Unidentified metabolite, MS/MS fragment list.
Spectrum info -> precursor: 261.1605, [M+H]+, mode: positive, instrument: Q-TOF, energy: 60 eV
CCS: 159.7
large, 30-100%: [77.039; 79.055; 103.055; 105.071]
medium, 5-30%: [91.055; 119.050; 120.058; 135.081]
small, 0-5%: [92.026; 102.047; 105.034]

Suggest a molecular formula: C15H20N2O2. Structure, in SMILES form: C#CC(CC)NC(=O)NCCc1ccccc1OC.
